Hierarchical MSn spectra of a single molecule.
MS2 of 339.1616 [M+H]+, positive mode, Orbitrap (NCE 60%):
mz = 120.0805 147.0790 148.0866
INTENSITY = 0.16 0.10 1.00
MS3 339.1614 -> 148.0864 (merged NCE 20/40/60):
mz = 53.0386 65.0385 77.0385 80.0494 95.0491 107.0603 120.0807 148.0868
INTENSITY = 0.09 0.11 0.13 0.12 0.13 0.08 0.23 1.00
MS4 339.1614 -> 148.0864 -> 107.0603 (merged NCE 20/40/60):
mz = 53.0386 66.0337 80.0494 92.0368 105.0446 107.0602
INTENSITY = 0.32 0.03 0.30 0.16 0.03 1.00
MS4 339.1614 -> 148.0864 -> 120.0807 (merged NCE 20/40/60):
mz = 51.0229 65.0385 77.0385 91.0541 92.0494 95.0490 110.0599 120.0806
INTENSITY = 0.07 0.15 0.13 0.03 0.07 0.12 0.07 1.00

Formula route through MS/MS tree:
C19H20FN4O+ -(C11H10FNO)-> C8H10N3+ -(C2H3N)-> C6H7N2+
C19H20FN4O+ -(C11H10FNO)-> C8H10N3+ -(N2)-> C8H10N+
Question: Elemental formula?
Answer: C19H19FN4O
Question: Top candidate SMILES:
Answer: Cc1cc(C(=O)N2CCc3cc(F)cc(C)c3C2)c2c(C)[nH]nc2n1
